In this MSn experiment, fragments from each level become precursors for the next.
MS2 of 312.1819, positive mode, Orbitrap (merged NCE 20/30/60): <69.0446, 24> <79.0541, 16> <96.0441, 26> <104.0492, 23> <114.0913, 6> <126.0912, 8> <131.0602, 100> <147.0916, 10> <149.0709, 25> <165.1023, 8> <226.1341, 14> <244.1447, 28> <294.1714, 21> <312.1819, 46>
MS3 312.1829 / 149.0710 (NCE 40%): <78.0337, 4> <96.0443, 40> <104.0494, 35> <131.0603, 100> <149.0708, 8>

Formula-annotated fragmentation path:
C17H22N5O+, minus C9H13N3 gives C8H9N2O+
adduct	[M+H]+
formula	C17H21N5O
smiles	n12ccccc1cc(CNC1CC(Cn3cccn3)CC1O)n2
name	rac-(1R,2R)-4-[(1H-pyrazol-1-yl)methyl]-2-[({pyrazolo[1,5-a]pyridin-2-yl}methyl)amino]cyclopentan-1-ol
